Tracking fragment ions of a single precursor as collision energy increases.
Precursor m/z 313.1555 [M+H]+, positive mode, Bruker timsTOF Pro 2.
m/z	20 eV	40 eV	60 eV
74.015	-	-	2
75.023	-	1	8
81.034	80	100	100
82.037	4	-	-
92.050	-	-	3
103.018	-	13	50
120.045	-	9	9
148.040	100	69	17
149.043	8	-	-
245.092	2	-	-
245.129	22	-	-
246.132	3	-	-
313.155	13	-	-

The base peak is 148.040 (C8H6NO2+) when the collision energy is low and 81.034 (C5H5O+) when it is high.
Give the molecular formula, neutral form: C18H20N2O3
Assigned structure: NC(=O)c1ccc(C(=O)N(Cc2ccco2)C2CCCC2)cc1
